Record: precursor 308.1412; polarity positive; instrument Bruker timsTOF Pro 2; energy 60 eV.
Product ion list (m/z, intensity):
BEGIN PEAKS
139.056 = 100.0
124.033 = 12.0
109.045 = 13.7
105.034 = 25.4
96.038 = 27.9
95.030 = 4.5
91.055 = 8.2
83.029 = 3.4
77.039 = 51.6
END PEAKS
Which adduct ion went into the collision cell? [M+H]+
Which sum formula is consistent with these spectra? C15H18FN3O3
Canonical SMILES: COc1ccc(CN2CC(O)CC2c2nc(C)no2)cc1F
Chemical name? (3S,5R)-1-[(3-fluoro-4-methoxyphenyl)methyl]-5-(3-methyl-1,2,4-oxadiazol-5-yl)pyrrolidin-3-ol
